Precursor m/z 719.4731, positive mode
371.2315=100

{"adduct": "[2M+Na]+", "formula": "C20H32N2O3", "fragments": "371.2315 C20H32N2NaO3+", "instrument": "Bruker timsTOF Pro 2", "collision_energy": "60 eV", "ccs": "274.5"}
